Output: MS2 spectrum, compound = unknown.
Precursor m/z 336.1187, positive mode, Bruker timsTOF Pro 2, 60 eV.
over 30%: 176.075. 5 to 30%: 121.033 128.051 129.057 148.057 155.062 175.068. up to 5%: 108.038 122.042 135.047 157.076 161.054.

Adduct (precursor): [M+H]+
Which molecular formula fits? C16H18FN3O2S
Enter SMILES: Cc1cnn(-c2ccc(S(=O)(=O)N3CC4CCC3C4)cc2F)c1
